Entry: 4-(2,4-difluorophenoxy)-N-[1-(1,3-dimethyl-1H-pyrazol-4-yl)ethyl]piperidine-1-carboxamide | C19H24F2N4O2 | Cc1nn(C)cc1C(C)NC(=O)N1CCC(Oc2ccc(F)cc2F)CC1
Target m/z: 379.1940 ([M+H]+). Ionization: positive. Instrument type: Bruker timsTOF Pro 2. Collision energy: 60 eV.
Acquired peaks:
70.029 12 C3H4NO+
80.050 4 C5H6N+
82.066 10 C5H8N+
95.061 4 C5H7N2+
97.076 68 C5H9N2+
113.020 6 C6H3F2+
123.092 100 C7H11N2+
127.036 5 C7H5F2+
143.031 7 C7H5F2O+
166.098 19 C8H12N3O+
